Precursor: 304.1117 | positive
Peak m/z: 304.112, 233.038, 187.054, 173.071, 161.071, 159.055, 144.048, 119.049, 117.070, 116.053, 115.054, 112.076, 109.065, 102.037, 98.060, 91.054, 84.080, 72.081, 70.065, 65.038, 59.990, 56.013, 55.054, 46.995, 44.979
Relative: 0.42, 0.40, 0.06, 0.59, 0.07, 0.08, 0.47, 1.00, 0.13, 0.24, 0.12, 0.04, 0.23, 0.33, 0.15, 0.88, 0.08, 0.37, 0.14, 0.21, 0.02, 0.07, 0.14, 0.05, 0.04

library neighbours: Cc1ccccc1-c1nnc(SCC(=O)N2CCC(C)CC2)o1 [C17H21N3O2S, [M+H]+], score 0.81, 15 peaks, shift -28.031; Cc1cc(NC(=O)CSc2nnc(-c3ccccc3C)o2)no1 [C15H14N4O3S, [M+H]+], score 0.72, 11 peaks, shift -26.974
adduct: [M+H]+
neutral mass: 303.1041
formula: C15H17N3O2S
fragments: 233.038 C11H9N2O2S+, 144.048 C6H10NOS+, 102.037 C4H8NS+, 91.054 C7H7+, 72.081 C4H10N+
diagnostic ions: 70.065 = pyrrolinium (proline/pyrrolidine immonium)
groups: amide, thioether, benzene ring, pyrrolidine
smiles: Cc1cccc(-c2nnc(SCC(=O)N3CCCC3)o2)c1
instrument: Orbitrap ID-X, MSn scans merged into one pseudo-MS2
collision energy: merged NCE 20/30/40/60
